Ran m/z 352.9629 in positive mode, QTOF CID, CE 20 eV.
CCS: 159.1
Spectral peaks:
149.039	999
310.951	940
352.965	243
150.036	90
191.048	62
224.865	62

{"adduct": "[M+H]+", "formula": "C10H13BrN2O3S2", "smiles": "CC(=O)NC1CCN(S(=O)(=O)c2sccc2Br)C1"}
